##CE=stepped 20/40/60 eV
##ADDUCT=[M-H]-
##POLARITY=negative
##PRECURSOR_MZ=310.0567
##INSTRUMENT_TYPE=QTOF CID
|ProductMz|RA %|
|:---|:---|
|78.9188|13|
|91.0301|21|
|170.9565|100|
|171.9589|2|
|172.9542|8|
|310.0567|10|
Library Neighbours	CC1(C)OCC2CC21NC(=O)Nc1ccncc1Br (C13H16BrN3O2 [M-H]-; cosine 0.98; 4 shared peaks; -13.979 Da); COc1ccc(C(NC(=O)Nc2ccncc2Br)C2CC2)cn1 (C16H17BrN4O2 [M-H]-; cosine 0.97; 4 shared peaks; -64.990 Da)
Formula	C13H18BrN3O
Fragments	170.9565 C5H4BrN2-, 91.0301 C5H3N2-, 78.9188 Br-
Rdbe	6
Smiles	CC1(C)CCCC1NC(=O)Nc1ccncc1Br
Name	1-(3-bromopyridin-4-yl)-3-(2,2-dimethylcyclopentyl)urea
